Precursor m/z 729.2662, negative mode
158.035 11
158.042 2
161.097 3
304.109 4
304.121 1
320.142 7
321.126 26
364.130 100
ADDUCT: [2M-H]-
NEUTRAL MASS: 365.1376
FORMULA: C20H19N3O4
FRAGMENTS: 364.130 C20H18N3O4-, 321.126 C19H17N2O3-, 158.035 C8H4N3O-
NAME: N-[4-(5-oxo-4,5-dihydro-1,2,4-oxadiazol-3-yl)phenyl]-4-phenyloxane-4-carboxamide
SMILES: O=C(Nc1ccc(-c2noc(=O)[nH]2)cc1)C1(c2ccccc2)CCOCC1
INSTRUMENT: Bruker timsTOF Pro 2
COLLISION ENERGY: 60 eV
CCS: 267.2
